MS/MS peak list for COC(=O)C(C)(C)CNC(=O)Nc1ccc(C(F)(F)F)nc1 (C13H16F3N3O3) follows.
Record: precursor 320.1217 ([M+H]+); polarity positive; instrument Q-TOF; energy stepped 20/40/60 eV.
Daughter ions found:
93.0452:95[C5H5N2+] 100.0762:44[C5H10NO+] 119.0248:128 132.1024:122[C6H14NO2+] 141.0264:79[C6H3F2N2+] 143.0423:975 163.0486:315[C6H6F3N2+] 169.0217:934 189.0279:999[C7H4F3N2O+] 260.1012:301[C11H13F3N3O+] 288.0962:403[C12H13F3N3O2+] 320.1223:589[C13H17F3N3O3+]
